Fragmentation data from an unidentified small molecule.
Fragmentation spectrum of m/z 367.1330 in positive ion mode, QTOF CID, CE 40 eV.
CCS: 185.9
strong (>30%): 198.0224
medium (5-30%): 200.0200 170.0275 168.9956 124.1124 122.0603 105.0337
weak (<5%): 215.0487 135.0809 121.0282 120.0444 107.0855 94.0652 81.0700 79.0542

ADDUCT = [M+H]+
NEUTRAL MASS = 366.1249
PRECURSOR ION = C17H23N2O5S+
FRAGMENTS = 198.0224 C8H8NO3S+; 170.0275 C7H8NO2S+; 168.9956 C7H5O3S+; 124.1124 C8H14N+; 122.0603 C7H8NO+
DIAGNOSTIC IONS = 105.0337 = benzoyl
FORMULA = C17H22N2O5S
RDBE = 8
GROUPS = carboxylic acid, amide, sulfonamide, benzene ring, pyrrolidine
SMILES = CNS(=O)(=O)c1cccc(C(=O)N2C(C(=O)O)CC3CCCCC32)c1
